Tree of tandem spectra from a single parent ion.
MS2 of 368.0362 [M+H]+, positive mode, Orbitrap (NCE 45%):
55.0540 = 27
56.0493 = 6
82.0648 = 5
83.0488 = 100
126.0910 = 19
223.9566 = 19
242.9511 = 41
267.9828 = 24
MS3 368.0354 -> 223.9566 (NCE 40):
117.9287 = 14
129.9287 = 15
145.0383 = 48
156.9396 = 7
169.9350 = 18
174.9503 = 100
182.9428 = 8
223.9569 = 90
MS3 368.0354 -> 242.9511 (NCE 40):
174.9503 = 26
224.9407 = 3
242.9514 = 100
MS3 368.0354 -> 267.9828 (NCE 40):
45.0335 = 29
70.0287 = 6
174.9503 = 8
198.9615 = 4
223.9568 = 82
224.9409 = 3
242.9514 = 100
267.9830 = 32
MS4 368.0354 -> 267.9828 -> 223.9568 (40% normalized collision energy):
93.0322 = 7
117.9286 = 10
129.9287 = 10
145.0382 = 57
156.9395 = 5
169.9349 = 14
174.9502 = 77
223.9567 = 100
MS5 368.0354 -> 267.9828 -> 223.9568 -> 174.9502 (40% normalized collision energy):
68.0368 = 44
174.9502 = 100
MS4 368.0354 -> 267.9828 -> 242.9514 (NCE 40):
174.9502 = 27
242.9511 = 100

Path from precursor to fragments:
C13H15BrN5O3+ -(C7H12O3)-> C6H3BrN5+
C13H15BrN5O3+ -(C5H8O2)-> C8H7BrN5O+ -(C2H4O)-> C6H3BrN5+
Formula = C13H14BrN5O3
Smiles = O=C(c1nc2ncc(Br)cn2n1)N1CCOCC12CCOC2
